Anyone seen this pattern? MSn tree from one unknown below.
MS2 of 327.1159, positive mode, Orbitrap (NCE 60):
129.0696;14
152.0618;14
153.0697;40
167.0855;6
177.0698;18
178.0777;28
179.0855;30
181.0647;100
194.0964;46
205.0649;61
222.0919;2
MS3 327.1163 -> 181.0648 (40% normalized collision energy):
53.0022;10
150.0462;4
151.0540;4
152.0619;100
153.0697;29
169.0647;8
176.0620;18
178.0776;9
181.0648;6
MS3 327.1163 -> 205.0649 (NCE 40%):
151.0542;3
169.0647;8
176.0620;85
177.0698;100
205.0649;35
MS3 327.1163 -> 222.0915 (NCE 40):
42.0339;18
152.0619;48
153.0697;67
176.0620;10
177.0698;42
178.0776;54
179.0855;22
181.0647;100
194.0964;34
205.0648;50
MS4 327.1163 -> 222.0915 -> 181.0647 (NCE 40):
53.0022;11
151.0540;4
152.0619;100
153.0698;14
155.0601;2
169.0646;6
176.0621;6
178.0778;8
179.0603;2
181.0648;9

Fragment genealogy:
C18H19N2O2S+ -(C3H10N2OS)-> C15H9O+
C18H19N2O2S+ -(C3H7NOS)-> C15H12NO+ -(C2H3N)-> C13H9O+
Q: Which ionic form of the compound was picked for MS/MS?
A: [M+H]+
Q: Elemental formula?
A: C18H18N2O2S
Q: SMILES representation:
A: CCOC(=O)C1=C(C)NC(=S)NC1c1ccc2ccccc2c1
